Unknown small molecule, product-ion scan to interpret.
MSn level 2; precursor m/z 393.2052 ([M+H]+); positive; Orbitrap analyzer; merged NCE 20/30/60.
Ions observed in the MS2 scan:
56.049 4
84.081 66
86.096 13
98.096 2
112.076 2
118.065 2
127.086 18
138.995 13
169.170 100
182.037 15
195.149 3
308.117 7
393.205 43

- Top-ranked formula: C20H29ClN4O2
- Structure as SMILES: O=C(NCCNC(=O)N1CCCC1CN1CCCCC1)c1ccccc1Cl
